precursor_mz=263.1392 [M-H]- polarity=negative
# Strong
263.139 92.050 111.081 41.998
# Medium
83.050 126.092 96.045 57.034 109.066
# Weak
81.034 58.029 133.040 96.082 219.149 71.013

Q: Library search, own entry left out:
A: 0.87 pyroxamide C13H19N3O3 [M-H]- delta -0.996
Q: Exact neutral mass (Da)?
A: 264.1474
Q: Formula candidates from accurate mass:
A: C8H21N6O2P (+0.4 ppm), C7H17FN8O2 (+2.4 ppm), C12H22F2N2S (-2.6 ppm), C14H23ClF2 (+3.2 ppm), C14H20N2O3 (-3.5 ppm); 6 CHNOPSFCl formulas within 5 ppm
Q: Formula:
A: C14H20N2O3
Q: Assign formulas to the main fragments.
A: 126.092 C7H12NO-, 111.081 C7H11O-, 92.050 C6H6N-, 83.050 C5H7O-, 41.998 CNO-
Q: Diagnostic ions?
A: 41.998 = cyanate
Q: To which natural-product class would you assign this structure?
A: Amino acids and Peptides; Small peptides
Q: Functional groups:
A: amide; benzene ring
Q: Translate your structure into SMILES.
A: c1(NC(=O)CCCCCCC(=O)NO)ccccc1
Q: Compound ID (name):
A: Vorinostat
Q: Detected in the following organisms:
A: Humicola fuscoatra
Q: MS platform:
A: Orbitrap ID-X, MSn scans merged into one pseudo-MS2
Q: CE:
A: NCE 20/30/40/60 merged
